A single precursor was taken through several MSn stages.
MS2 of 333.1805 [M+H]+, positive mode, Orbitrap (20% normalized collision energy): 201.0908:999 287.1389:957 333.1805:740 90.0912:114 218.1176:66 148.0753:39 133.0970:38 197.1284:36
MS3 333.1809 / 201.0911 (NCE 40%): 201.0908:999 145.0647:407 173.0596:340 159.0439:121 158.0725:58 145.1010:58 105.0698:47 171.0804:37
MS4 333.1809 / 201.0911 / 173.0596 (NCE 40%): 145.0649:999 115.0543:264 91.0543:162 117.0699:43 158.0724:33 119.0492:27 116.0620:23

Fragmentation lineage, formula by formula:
C18H25N2O4+, minus C5H12N2O2 gives C13H13O2+, minus C2H4 gives C11H9O2+
Q: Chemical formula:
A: C18H24N2O4
Q: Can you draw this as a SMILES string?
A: CCOCCN1C(=O)NC2c3cc(C)ccc3OC13CCCOC23
